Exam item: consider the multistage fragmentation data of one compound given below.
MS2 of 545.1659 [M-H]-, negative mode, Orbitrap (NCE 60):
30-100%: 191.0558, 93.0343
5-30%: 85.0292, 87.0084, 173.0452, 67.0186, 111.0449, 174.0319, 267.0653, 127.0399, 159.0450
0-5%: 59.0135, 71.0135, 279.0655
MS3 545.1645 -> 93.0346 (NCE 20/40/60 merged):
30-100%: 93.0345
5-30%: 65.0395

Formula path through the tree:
C27H29O12- -(C21H24O11)-> C6H5O-
FORMULA: C27H30O12
SMILES: COc1cc(C2Oc3c(OC)cc(C=CC(=O)OC4CC(O)(C(=O)O)CC(O)C4O)cc3C2CO)ccc1O
